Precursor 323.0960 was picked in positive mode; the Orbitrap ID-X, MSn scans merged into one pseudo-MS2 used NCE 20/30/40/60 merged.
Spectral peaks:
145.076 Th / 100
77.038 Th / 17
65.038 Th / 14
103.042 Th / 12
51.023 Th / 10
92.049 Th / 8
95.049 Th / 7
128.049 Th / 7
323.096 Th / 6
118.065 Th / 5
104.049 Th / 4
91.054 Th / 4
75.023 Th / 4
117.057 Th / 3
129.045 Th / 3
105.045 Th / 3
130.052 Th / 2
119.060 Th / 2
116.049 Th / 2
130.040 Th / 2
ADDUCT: [M+H]+
FRAGMENTS: 145.076 C9H9N2+; 128.049 C9H6N+; 77.038 C6H5+
DIAGNOSTIC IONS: 77.038 = phenyl
FORMULA: C17H14N4OS
SMILES: c1ccc2[nH]c(SCc3nc4ccccc4n3C)nc(=O)c2c1
